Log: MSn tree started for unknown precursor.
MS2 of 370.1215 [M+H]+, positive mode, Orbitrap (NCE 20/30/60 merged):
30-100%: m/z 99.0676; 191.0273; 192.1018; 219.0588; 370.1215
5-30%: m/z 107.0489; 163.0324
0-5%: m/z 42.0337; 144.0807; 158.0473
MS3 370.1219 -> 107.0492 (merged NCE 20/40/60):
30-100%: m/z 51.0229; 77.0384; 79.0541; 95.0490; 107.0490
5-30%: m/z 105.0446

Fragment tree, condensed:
C19H20N3O3S+ -(C12H13N3O2S)-> C7H7O+
Elemental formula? C19H19N3O3S
Putative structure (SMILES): O=C(COc1ccccc1)NCCCn1nc(-c2cccs2)ccc1=O
